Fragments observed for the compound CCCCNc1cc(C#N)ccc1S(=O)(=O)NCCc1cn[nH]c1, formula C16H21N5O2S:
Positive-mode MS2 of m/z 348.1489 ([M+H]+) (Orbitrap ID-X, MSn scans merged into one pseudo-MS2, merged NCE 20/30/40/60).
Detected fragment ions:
SMALL PEAKS [≤ 5 %]: 42.0338 [C2H4N+] / 44.9793 / 63.0229 / 69.0446 [C3H5N2+]
MID-SIZE PEAKS [5–30 %]: 68.0493 / 90.0337 / 94.9949 / 104.0491 [C7H6N+] / 105.0446 / 112.0868 [C5H10N3+] / 117.0446 [C7H5N2+] / 122.0058 [C6H4NS+] / 131.0602 [C8H7N2+] / 149.0167 [C7H5N2S+] / 165.0117 [C7H5N2OS+] / 187.0326 / 219.0588 [C11H11N2OS+] / 348.1491 [C16H22N5O2S+]
BIG PEAKS [> 30 %]: 95.0602 [C5H7N2+] / 177.0117 [C8H5N2OS+]
